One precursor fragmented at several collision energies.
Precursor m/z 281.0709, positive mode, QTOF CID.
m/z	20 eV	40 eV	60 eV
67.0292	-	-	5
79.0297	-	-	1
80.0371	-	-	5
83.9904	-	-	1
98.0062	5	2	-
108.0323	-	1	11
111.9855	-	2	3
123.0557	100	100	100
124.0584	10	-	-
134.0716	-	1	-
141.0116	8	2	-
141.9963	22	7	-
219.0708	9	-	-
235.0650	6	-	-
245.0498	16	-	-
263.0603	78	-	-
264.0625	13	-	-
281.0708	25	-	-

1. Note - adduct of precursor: [M+H]+
2. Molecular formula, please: C11H12N4O3S
3. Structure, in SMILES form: CCc1cc(C(=O)NCc2nc(C(=O)O)cs2)n[nH]1
4. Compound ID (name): 2-{[(5-ethyl-1H-pyrazol-3-yl)formamido]methyl}-1,3-thiazole-4-carboxylic acid
